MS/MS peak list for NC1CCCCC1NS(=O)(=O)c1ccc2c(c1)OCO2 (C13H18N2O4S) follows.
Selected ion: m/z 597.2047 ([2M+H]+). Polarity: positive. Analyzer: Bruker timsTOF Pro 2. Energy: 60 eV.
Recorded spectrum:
s, > 30 % | 184.991 [C7H5O4S+]
m, 5–30 % | 81.069 [C6H9+] / 98.097 [C6H12N+] / 109.005 / 121.027 [C7H5O2+] / 137.025 / 202.015 / 202.050 / 240.034 [C10H10NO4S+]
